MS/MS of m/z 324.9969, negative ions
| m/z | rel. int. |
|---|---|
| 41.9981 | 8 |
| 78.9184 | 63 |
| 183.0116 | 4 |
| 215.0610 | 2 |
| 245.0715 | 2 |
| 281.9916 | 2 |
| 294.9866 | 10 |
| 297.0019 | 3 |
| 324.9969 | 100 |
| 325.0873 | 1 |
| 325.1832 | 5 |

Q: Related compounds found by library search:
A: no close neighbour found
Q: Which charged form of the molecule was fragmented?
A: [M-H]-
Q: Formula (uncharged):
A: C16H11BrN2O
Q: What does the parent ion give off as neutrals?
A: CH2O (formaldehyde) to 294.9866
Q: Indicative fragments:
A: 78.9184 = bromide; 41.9981 = cyanate
Q: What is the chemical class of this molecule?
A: Benzazepines
Q: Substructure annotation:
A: lactam; benzene ring; indole; aryl bromide
Q: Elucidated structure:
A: c12ccccc1NC(=O)Cc1c-2[nH]c2ccc(Br)cc12
Q: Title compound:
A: kenpaullone
Q: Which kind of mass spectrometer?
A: Orbitrap ID-X
Q: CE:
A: stepped or merged NCE 20/45/60
